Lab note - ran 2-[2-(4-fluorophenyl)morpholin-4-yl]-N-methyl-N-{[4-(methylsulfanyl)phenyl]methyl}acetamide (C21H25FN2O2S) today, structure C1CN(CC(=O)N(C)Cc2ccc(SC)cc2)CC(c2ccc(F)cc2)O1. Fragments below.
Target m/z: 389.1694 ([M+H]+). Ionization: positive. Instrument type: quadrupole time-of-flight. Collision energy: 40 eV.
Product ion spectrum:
109.0453 2 C7H6F+
122.0189 6 C7H6S+
123.0610 3 C8H8F+
137.0426 100
139.0392 5
164.0877 8 C10H11FN+
194.0984 32 C11H13FNO+
CCS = 196.7
